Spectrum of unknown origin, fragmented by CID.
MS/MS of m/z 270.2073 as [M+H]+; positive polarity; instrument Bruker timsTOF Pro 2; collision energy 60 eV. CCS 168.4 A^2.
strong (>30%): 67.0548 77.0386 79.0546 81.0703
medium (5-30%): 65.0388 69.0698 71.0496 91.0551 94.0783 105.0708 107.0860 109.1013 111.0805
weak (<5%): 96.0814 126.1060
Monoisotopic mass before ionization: 269.1991. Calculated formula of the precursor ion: C15H28NO3+. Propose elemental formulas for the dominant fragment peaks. 81.0703 C6H9+, 79.0546 C6H7+, 77.0386 C6H5+, 71.0496 C4H7O+, 67.0548 C5H7+. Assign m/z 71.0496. C4H7O+. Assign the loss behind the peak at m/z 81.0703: C9H19NO3. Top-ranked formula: C15H27NO3. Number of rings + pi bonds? 3. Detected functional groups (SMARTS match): amide; methoxy. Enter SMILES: COC1C(C)(C)C(NC(=O)CC2CCCO2)C1(C)C.
